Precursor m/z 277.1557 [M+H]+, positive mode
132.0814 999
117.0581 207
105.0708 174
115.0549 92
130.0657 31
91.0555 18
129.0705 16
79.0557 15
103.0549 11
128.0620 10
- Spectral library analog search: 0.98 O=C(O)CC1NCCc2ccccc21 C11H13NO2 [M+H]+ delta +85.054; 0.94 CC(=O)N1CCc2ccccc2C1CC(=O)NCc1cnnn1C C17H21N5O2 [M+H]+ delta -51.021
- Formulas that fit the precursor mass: C15H20N2O3 (+3.7 ppm), C13H22F2N2S (+4.5 ppm), C13H17FN6 (-5.2 ppm), C12H24N2O3S (-8.5 ppm), C8H17FN8O2 (+9.3 ppm); 14 CHNOPSFCl formulas within 10 ppm
- Which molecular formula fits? C15H20N2O3
- Any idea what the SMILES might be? CC(=O)N1CCc2ccccc2C1CC(=O)NCCO
- Can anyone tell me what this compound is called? 2-(2-acetyl-1,2,3,4-tetrahydroisoquinolin-1-yl)-N-(2-hydroxyethyl)acetamide
- MS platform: Bruker timsTOF Pro 2
- Energy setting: 60 eV
- Collision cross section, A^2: 165.2
